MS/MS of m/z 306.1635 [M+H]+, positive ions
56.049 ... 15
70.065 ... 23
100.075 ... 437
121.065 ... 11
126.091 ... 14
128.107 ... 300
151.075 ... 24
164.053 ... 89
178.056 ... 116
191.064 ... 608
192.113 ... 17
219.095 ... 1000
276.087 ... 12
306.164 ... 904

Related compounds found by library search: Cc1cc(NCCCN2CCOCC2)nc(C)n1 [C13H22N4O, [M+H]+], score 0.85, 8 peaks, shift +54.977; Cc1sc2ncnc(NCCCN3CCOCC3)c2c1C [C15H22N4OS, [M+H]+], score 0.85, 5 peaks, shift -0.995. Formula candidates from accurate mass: C16H23N3OS (+0.1 ppm), C15H25ClFNO2 (+1.4 ppm), C13H21F2N3O3 (+3.7 ppm), C11H23F4N3S (+4.4 ppm), C11H18F3N7 (-4.4 ppm); 8 CHNOPSFCl formulas within 5 ppm. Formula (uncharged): C16H23N3OS. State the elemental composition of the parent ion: C16H24N3OS+. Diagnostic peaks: 100.075 = methylene-morpholinium. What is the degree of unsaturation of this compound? 7. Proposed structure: Cc1ccc2sc(NCCCN3CCOCC3)nc2c1C. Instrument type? Orbitrap ID-X. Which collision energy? stepped or merged NCE 20/30/60.
